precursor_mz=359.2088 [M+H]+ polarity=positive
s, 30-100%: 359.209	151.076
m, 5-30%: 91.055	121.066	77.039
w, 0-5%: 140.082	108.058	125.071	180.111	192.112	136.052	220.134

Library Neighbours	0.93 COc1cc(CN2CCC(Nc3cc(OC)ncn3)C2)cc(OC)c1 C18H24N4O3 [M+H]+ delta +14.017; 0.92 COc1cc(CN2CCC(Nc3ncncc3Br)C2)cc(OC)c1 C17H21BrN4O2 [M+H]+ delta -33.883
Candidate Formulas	C13H32Cl2N6O (+0.2 ppm), C19H26N4O3 (+2.9 ppm), C15H32ClFN2O4 (-5.4 ppm), C14H32F2N4S2 (-5.9 ppm), C18H31ClF4 (-9.8 ppm); 44 CHNOPSFCl formulas within 10 ppm
Formula	C19H26N4O3
Fragments	151.076 C9H11O2+; 121.066 C8H9O+; 91.055 C7H7+
Diagnostic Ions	91.055 = benzyl/tropylium, 77.039 = phenyl
Smiles	COc1cc(CN2CCC(Nc3cc(C)nc(CO)n3)C2)cc(OC)c1
Name	[4-({1-[(3,5-dimethoxyphenyl)methyl]pyrrolidin-3-yl}amino)-6-methylpyrimidin-2-yl]methanol
Instrument	Bruker timsTOF Pro 2
Collision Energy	stepped 20/40/60 eV
Ccs	189.1
